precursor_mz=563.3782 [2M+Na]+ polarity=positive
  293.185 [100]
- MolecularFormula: C14H26N2O3
- MS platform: Bruker timsTOF Pro 2
- CE: 60 eV
- CCS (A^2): 240.0
